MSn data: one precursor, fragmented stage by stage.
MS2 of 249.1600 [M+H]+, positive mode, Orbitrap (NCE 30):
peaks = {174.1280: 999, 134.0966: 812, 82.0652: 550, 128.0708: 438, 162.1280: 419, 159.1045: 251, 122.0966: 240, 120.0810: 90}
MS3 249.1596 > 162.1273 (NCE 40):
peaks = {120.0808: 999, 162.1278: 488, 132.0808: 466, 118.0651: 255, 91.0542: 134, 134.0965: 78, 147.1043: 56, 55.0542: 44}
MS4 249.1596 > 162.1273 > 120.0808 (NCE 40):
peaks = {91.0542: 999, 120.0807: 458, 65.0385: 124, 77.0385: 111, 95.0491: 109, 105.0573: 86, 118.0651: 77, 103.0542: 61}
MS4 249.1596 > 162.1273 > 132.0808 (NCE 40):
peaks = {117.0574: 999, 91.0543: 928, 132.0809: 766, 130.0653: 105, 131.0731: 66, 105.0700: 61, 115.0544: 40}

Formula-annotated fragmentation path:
C14H21N2O2+ -(C3H5NO2)-> C11H16N+ -(C3H6)-> C8H10N+
C14H21N2O2+ -(C3H5NO2)-> C11H16N+ -(C2H6)-> C9H10N+
Formula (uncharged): C14H20N2O2. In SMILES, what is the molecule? CCC1CN(C)c2ccccc2CN1CC(=O)O.
